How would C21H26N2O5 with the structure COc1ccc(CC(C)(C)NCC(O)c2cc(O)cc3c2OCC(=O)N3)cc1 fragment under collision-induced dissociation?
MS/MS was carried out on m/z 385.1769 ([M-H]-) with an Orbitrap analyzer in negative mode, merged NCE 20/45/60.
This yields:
#M/Z	intensity
385.176	100
151.027	35
343.165	33
206.045	17
152.035	12
175.027	11
192.029	10
190.050	10
